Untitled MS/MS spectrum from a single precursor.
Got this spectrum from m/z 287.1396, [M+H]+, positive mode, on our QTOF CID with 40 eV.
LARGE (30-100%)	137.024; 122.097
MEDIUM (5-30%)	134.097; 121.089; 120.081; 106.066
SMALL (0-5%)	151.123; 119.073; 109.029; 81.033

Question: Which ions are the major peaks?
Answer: 137.024 C7H5O3+; 134.097 C9H12N+; 122.097 C8H12N+; 121.089 C8H11N+; 120.081 C8H10N+; 106.066 C7H8N+
Question: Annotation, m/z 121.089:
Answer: C8H11N+
Question: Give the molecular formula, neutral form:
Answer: C16H18N2O3
Question: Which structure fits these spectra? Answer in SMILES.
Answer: CC(C)(CNC(=O)c1ccc(O)cc1O)c1ccncc1
